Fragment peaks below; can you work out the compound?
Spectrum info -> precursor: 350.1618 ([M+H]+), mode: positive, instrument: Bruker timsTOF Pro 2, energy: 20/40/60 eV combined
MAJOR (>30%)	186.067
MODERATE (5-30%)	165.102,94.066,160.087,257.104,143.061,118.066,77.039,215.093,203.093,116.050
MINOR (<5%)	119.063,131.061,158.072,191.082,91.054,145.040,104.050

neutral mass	349.1539
precursor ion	C19H20N5O2+
fragments	257.104 C13H13N4O2+, 186.067 C10H8N3O+, 165.102 C9H13N2O+, 160.087 C9H10N3+, 94.066 C6H8N+
diagnostic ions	77.039 = phenyl
formula	C19H19N5O2
rdbe	13
groups	amide; urea; benzene ring; pyrazole
smiles	O=C(CCNC(=O)Nc1ccn(-c2ccccc2)n1)Nc1ccccc1
